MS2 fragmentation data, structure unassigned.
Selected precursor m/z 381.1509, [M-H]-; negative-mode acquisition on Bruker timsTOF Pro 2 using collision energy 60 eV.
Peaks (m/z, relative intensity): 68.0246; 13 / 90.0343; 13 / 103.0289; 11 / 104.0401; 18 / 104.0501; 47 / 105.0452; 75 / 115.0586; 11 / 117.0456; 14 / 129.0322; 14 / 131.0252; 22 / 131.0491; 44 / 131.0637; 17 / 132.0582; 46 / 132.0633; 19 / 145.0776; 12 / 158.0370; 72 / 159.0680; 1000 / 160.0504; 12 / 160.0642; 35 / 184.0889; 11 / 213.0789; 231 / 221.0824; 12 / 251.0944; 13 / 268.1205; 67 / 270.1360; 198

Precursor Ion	C19H21N6OS-
Fragments	270.1360 C14H16N5O-, 213.0789 C11H9N4O-, 159.0680 C8H7N4-
Formula	C19H22N6OS
Groups	amide; tertiary amine; benzene ring; piperidine; thiazole
Smiles	Cc1nc(CN2CCC(C(=O)Nc3ccc(-n4nccn4)cc3)CC2)cs1
